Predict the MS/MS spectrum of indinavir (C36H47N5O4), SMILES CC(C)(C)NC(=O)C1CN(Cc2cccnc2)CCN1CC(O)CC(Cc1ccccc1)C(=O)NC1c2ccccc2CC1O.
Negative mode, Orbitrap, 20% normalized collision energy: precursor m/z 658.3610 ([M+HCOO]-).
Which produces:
data = {612.3538: 100, 463.2695: 17, 594.3414: 4}
